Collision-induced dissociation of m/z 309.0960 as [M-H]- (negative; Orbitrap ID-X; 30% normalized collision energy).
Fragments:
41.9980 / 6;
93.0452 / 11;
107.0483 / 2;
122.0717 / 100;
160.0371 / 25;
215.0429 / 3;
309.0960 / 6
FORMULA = C14H13F3N4O
FRAGMENTS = 160.0371 C7H5F3N-, 122.0717 C6H8N3-, 93.0452 C5H5N2-
SMILES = C1c2[nH]cnc2CCN1C(=O)Nc1ccccc1C(F)(F)F
NAME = N-[2-(TRIFLUOROMETHYL)PHENYL]-1H,4H,5H,6H,7H-IMIDAZO[4,5-C]PYRIDINE-5-CARBOXAMIDE
